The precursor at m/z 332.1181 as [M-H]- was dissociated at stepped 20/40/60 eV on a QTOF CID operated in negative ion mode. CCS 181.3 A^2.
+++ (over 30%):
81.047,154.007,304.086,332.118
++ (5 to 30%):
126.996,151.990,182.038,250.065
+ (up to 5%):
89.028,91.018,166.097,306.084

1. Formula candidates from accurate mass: C10H20ClN9S (+0.9 ppm), C17H20ClN3O2 (+2.9 ppm), C10H23NO11 (-5.2 ppm), C10H14F3N9O (-5.9 ppm); 56 CHNOPSFCl formulas within 10 ppm
2. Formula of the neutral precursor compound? C17H20ClN3O2
3. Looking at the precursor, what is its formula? C17H19ClN3O2-
4. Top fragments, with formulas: 304.086 C15H15ClN3O2-, 182.038 C9H9ClNO-, 154.007 C7H5ClNO-, 126.996 C6H4ClO-, 81.047 C4H5N2-
5. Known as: N-(8-chloro-3,4-dihydro-2H-1-benzopyran-4-yl)-4-(2-methyl-1H-imidazol-1-yl)butanamide
6. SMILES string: Cc1nccn1CCCC(=O)NC1CCOc2c(Cl)cccc21
